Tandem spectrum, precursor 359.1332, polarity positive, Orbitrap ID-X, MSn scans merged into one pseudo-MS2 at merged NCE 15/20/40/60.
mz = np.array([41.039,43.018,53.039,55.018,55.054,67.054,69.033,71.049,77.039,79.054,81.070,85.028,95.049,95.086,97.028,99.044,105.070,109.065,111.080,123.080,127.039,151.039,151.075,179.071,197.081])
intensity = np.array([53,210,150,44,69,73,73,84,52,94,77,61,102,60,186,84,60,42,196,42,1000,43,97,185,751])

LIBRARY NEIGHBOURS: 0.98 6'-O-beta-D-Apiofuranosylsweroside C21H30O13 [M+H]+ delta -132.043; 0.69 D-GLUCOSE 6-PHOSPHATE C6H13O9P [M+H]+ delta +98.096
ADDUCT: [M+H]+
NEUTRAL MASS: 358.1264
CANDIDATE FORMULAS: C16H22O9 (-1.3 ppm), C12H19ClN8O3 (-2.6 ppm), C13H22F3N2O4P (-2.8 ppm), C9H19F5N4O5 (-4.6 ppm), C15H26ClF2O3P (-4.7 ppm); 46 CHNOPSFCl formulas within 5 ppm
FORMULA: C16H22O9
FRAGMENTS: 197.081 C10H13O4+; 179.071 C10H11O3+; 127.039 C6H7O3+; 111.080 C7H11O+; 97.028 C5H5O2+; 95.049 C6H7O+; 53.039 C4H5+; 43.018 C2H3O+
RDBE: 6
NP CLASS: Terpenoids; Monoterpenoids
NAME: Sweroside
SMILES: C=CC1C(OC2OC(CO)C(O)C(O)C2O)OC=C2C(=O)OCCC21
